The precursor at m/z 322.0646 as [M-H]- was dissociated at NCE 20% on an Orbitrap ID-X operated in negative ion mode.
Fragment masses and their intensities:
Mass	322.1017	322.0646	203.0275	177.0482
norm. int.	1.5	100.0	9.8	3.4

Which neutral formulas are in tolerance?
C12H14ClN7S (-0.4 ppm), C15H15FNO4P (-1.2 ppm), C17H13N3O2S (-3.0 ppm); 38 CHNOPSFCl formulas within 5 ppm
Identify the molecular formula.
C17H13N3O2S
SMILES:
Cc1cc(C)c2c(n1)sc1c(=O)n(-c3ccccc3)c(=O)[nH]c12
